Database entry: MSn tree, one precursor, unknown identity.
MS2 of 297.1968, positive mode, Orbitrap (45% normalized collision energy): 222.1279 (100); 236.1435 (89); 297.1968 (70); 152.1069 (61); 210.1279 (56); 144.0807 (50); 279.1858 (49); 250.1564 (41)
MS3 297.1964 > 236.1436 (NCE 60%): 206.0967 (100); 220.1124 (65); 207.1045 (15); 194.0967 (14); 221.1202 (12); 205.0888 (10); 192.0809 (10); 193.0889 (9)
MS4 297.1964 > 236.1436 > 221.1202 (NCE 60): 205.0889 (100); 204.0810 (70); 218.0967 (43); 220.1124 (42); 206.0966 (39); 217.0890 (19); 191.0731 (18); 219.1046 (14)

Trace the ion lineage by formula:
C19H25N2O+ -(C2H7NO)-> C17H18N+ -(CH3)-> C16H15N+
Name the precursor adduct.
[M+H]+
What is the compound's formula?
C19H24N2O
What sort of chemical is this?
Eburnan-type alkaloids
NP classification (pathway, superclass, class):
Alkaloids / Tryptophan alkaloids
Which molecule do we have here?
14-Isoeburnamine
What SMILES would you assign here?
CCC12CCCN3CCc4c(n(c5ccccc45)C(O)C1)C32
